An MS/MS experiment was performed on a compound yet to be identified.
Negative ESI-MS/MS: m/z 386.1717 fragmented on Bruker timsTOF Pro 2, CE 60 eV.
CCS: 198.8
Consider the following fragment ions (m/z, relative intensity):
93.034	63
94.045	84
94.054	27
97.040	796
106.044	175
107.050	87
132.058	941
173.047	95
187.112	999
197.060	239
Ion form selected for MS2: [M+HCOO]-. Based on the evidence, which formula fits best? C19H23N3O3. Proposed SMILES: Cc1noc(CCNC(=O)C2CC23CC(C)(C)Oc2ccccc23)n1.
